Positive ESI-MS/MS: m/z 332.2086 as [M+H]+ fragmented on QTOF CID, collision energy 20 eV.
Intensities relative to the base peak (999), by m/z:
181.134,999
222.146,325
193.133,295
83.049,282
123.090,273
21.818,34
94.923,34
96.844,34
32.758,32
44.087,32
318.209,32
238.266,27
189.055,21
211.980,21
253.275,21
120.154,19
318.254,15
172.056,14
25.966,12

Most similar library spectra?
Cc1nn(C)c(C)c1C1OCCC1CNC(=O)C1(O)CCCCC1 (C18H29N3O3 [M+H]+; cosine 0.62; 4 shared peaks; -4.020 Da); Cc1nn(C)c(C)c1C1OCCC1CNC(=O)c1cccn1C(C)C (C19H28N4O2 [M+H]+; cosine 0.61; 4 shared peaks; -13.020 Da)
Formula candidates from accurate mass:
C17H25N5O2 (+1.5 ppm), C15H30N3O3P (-3.5 ppm), C15H24F3N5 (+8.9 ppm), C12H23F2N9 (-9.4 ppm); 16 CHNOPSFCl formulas within 10 ppm
Provide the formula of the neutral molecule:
C17H25N5O2
Note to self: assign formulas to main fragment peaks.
193.133 C11H17N2O+; 181.134 C10H17N2O+; 83.049 C5H7O+
Identity:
4,5-dimethyl-N-{[(2S,3R)-2-(1,3,5-trimethyl-1H-pyrazol-4-yl)oxolan-3-yl]methyl}-1H-pyrazole-3-carboxamide
Proposed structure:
Cc1nn(C)c(C)c1C1OCCC1CNC(=O)c1n[nH]c(C)c1C
